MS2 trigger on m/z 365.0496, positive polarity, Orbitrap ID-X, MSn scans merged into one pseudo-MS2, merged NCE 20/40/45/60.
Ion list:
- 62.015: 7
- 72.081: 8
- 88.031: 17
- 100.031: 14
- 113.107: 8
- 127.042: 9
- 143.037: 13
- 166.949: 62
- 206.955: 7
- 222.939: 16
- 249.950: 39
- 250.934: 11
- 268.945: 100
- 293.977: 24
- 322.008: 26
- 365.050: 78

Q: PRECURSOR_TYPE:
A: [M+H]+
Q: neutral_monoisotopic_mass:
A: 364.0423
Q: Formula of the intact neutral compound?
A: C16H17BrN2O3
Q: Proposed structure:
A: CCN1CCN(C(=O)c2cc3cc(Br)ccc3oc2=O)CC1
